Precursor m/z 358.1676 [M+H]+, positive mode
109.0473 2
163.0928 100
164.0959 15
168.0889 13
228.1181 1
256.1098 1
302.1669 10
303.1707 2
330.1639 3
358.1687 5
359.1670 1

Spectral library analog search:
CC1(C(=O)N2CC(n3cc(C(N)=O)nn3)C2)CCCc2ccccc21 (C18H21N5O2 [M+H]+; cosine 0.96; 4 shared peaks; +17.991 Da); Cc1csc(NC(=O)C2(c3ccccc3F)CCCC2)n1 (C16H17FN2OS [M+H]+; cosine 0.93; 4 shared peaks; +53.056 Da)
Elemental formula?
C18H20FN5O2
What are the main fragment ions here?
163.0928 C11H12F+
Rings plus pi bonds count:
11
Molecular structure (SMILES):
NC(=O)c1cn(C2CN(C(=O)C3(c4ccc(F)cc4)CCCC3)C2)nn1
MS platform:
Bruker timsTOF Pro 2
Which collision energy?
20 eV
Collision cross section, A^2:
187.5
